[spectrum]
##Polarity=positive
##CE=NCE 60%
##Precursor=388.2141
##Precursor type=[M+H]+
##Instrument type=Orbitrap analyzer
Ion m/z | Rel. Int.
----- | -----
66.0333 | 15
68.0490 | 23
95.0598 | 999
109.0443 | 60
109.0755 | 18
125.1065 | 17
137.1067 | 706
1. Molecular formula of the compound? C20H26FN5O2
2. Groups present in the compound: amide, urea, benzene ring, pyrazole, aryl fluoride
3. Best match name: 2-{3-[(4-FLUOROPHENYL)METHYL]-2-OXOIMIDAZOLIDIN-1-YL}-N-[(3-METHYL-1-PROPYL-1H-PYRAZOL-4-YL)METHYL]ACETAMIDE
4. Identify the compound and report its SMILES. CCCn1cc(CNC(=O)CN2CCN(Cc3ccc(F)cc3)C2=O)c(C)n1
